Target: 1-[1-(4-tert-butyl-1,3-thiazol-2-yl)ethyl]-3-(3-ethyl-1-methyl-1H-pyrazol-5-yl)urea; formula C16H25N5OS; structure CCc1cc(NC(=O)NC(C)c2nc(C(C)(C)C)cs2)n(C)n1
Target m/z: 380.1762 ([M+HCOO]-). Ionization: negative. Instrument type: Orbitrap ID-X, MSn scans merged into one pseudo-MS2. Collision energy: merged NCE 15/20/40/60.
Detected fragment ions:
peak_mz height
124.088 100
334.170 76
109.065 46
140.054 23
209.075 12
125.031 6
122.072 6
124.023 3
